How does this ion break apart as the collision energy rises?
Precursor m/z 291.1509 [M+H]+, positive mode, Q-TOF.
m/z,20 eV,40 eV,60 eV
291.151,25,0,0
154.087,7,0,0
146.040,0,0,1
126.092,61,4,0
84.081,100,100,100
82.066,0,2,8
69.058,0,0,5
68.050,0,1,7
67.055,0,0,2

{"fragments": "126.092 C7H12NO+; 84.081 C5H10N+", "formula": "C16H19FN2O2", "smiles": "CC(=O)N1CCC(C)(C(=O)N2CCc3c(F)cccc32)C1"}
